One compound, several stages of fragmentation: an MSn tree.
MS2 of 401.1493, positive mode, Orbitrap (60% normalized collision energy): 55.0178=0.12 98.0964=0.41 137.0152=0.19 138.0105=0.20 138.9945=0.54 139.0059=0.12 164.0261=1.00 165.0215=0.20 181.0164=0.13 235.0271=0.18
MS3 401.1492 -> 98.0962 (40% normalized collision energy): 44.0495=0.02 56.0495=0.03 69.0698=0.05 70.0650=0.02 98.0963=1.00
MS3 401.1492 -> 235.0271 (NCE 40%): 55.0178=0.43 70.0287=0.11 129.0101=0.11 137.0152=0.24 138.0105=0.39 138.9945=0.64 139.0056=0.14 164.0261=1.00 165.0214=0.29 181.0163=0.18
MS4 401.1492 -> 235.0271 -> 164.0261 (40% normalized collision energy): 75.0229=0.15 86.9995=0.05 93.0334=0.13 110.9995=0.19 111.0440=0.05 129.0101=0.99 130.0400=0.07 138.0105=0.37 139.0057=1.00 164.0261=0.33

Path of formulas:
C19H22ClN6O2+ -(C13H10ClN5O2)-> C6H12N+
C19H22ClN6O2+ -(C8H14N4)-> C11H8ClN2O2+
ADDUCT	[M+H]+
FORMULA	C19H21ClN6O2
SMILES	O=C(CCc1nnc(-c2ccc(Cl)cc2)o1)N1CCC(Cn2ccnn2)CC1
